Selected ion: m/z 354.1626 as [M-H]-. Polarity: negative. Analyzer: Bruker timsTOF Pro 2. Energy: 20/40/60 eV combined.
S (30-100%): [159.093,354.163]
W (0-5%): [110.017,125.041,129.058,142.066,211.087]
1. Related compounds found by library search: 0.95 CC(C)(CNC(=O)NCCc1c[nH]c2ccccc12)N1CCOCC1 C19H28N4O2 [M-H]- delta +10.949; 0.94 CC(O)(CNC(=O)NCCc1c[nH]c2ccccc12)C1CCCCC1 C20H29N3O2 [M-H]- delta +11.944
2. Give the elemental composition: C20H22FN3O2
3. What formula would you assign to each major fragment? 159.093 C10H11N2-, 142.066 C10H8N-, 129.058 C9H7N-
4. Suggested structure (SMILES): COc1ccc(C(C)NC(=O)NCCc2c[nH]c3ccccc23)cc1F
